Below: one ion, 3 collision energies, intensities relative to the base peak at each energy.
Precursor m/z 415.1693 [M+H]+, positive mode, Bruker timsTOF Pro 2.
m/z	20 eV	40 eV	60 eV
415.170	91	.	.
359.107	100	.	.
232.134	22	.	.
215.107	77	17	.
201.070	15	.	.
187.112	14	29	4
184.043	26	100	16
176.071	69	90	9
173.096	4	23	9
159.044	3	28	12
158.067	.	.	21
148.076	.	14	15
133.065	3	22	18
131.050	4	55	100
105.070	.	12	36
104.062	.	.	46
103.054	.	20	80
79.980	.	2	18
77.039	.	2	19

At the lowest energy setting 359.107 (C18H19N2O4S+) is the base peak; at the highest, 131.050 (C9H7O+) is.
formula: C22H26N2O4S
smiles: CC(NC(=O)C1CC12CC(C)(C)Oc1ccccc12)c1cccc(S(N)(=O)=O)c1
